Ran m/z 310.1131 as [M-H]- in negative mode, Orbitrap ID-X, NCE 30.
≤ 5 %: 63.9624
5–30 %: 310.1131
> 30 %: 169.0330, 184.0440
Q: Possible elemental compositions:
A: C12H22FNO5S (+0.3 ppm), C13H15F2N5O2 (+3.2 ppm), C15H21NO4S (+4.0 ppm); 19 CHNOPSFCl formulas within 5 ppm
Q: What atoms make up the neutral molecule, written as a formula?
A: C15H21NO4S
Q: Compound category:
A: Benzene and substituted derivatives / Benzenesulfonamides
Q: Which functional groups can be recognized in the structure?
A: carboxylic acid; sulfonamide; benzene ring
Q: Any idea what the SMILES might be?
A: Cc1ccc(C)c(S(=O)(=O)NC2(C(=O)O)CCCCC2)c1
